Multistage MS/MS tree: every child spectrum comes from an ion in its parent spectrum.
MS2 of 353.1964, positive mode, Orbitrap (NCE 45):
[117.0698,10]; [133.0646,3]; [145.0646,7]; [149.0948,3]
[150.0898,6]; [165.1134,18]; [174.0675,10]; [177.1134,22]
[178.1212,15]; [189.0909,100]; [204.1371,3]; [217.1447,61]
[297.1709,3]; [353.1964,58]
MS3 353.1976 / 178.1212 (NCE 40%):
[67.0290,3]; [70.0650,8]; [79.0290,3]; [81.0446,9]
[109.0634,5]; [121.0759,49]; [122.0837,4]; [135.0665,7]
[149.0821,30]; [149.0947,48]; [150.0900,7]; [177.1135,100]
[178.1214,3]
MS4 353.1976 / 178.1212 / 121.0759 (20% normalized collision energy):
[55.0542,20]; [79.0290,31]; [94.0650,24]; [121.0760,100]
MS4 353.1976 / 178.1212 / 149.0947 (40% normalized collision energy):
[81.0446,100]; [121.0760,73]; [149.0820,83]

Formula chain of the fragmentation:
C20H25N4O2+, minus C11H11O2 gives C9H14N4+, minus CH3N gives C8H11N3+
{"adduct": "[M+H]+", "formula": "C20H24N4O2", "smiles": "c1nc(N2CCCC2)cc(N2CCCC2c2ccc3c(c2)OCCO3)n1"}
